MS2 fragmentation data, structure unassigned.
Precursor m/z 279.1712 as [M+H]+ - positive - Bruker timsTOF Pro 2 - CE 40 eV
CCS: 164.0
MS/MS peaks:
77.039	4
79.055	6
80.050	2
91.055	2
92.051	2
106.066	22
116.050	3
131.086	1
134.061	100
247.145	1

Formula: C15H22N2O3
Smiles: COCC1CC(OC)CN1Cc1cccc(C(N)=O)c1
